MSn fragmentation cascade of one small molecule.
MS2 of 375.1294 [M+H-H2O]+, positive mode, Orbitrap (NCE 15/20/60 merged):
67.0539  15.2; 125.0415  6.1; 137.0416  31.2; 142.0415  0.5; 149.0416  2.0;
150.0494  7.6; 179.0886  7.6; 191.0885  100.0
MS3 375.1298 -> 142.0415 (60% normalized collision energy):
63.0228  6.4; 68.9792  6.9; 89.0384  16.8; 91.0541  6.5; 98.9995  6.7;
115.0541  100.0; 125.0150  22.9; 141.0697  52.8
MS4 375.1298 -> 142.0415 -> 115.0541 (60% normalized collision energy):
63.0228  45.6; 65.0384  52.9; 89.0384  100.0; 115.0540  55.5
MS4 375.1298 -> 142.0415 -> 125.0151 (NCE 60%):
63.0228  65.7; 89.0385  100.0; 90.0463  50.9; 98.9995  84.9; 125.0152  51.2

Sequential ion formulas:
C20H24ClN2OS+ -(C13H15NOS)-> C7H9ClN+ -(H3N)-> C7H6Cl+
Q: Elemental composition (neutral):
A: C20H25ClN2O2S
Q: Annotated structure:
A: CC(O)c1ccc(C2(CNC(=O)NCc3ccc(Cl)cc3)CCCC2)s1
